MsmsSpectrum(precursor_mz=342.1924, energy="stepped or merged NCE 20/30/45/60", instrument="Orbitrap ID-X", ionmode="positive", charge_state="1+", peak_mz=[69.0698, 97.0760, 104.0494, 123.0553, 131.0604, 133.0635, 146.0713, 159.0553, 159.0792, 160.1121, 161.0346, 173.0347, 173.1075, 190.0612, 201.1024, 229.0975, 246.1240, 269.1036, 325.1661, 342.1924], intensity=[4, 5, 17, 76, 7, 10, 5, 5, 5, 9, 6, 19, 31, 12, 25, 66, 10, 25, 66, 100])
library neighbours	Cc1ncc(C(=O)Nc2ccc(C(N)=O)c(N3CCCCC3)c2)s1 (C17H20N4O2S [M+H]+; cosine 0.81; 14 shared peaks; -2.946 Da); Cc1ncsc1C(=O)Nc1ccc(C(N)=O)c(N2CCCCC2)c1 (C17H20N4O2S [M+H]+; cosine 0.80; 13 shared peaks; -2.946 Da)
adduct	[M+H]+
neutral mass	341.1852
formula	C18H23N5O2
fragments	325.1661 C18H21N4O2+; 229.0975 C13H13N2O2+; 123.0553 C6H7N2O+
rdbe	10
smiles	Cc1cc(C(=O)Nc2ccc(C(N)=O)c(N3CCCCC3)c2)n(C)n1
